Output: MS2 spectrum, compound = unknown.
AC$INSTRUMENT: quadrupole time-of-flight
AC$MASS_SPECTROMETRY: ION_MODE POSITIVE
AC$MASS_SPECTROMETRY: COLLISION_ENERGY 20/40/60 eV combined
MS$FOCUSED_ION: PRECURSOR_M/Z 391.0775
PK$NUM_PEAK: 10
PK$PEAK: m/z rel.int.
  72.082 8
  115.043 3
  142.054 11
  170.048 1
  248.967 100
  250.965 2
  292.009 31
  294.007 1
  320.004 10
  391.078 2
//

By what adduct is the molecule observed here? [M+H]+. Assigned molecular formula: C17H19BrN4O2. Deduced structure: C1CCN(C(=O)C(C)NC(=O)c2ccn(-c3cccc(Br)c3)n2)C1.
